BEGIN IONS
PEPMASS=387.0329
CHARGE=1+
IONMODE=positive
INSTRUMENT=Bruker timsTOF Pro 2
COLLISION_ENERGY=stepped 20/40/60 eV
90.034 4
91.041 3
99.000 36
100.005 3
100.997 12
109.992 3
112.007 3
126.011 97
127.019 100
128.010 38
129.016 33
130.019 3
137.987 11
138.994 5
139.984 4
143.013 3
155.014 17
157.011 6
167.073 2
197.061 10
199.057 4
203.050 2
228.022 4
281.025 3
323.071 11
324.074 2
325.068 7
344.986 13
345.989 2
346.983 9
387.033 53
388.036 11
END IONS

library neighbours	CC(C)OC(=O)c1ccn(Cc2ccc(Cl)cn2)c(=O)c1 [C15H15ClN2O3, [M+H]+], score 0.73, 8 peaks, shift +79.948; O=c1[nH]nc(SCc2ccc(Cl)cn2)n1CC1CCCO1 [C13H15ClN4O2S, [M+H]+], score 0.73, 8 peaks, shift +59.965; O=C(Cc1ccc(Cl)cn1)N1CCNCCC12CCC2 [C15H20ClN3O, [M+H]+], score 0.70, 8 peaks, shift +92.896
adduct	[M+H]+
formula	C16H16Cl2N2O3S
fragments	344.986 C13H11Cl2N2O3S+, 126.011 C6H5ClN+, 91.041 C6H5N+, 90.034 C6H4N+
smiles	CC(C)NC(=O)c1ccc(Cl)c(S(=O)(=O)Nc2ccc(Cl)cc2)c1
